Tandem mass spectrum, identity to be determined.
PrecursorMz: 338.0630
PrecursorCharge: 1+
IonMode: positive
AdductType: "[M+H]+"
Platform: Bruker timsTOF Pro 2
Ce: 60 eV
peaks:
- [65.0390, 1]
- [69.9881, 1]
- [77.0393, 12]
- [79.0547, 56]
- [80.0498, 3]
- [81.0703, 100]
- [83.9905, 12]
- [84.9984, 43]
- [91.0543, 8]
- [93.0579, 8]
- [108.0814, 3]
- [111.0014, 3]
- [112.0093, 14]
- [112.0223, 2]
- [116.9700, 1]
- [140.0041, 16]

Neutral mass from [M+H]+: 338.0630 - 1.0073 = 337.0557 Da.
Of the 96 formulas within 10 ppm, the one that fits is C14H15N3O3S2 (+0.7 ppm, RDBE 9).
MS2 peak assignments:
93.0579 C6H7N+, loss of C8H9N2O3S2
91.0543 C7H7+, loss of C7H9N3O3S2
81.0703 C6H9+, loss of C8H7N3O3S2
79.0547 C6H7+, loss of C8H9N3O3S2
77.0393 C6H5+, loss of C8H11N3O3S2
Assigned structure CS(=O)(=O)c1sccc1-c1noc(C2(C#N)CCCCC2)n1; molecular formula C14H15N3O3S2.
